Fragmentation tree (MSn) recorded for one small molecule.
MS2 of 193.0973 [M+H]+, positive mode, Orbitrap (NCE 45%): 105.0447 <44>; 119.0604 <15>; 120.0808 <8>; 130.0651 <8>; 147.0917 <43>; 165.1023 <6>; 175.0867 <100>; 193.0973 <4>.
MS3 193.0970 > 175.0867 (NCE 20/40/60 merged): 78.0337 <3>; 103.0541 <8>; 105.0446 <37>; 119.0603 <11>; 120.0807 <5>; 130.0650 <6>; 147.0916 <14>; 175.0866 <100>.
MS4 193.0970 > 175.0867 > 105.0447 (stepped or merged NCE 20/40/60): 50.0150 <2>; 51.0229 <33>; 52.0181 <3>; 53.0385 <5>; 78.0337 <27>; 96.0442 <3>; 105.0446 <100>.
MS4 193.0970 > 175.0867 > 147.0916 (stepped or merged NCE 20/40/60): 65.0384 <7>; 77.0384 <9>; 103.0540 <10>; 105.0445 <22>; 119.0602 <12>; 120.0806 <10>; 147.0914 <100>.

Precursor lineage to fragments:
C10H13N2O2+ -(H2O)-> C10H11N2O+ -(C4H6O)-> C6H5N2+
C10H13N2O2+ -(H2O)-> C10H11N2O+ -(CO)-> C9H11N2+
- Give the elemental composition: C10H12N2O2
- Give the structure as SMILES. C1CCc2cc(C(=O)O)c(N)nc2C1
